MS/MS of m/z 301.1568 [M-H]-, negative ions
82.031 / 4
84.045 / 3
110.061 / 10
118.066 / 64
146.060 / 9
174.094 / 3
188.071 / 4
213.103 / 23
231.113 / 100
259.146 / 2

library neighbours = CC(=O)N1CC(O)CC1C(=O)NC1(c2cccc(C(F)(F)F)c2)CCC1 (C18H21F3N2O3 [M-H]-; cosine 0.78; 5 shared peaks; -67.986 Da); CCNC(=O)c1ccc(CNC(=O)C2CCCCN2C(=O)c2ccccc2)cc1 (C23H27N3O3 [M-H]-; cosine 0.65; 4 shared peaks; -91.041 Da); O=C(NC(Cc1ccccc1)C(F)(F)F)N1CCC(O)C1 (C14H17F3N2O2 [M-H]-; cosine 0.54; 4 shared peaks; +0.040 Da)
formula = C17H22N2O3
name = (2R,4R)-1-acetyl-4-hydroxy-N-(1-phenylcyclobutyl)pyrrolidine-2-carboxamide
smiles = CC(=O)N1CC(O)CC1C(=O)NC1(c2ccccc2)CCC1
instrument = Bruker timsTOF Pro 2
collision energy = 40 eV
ccs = 182.1
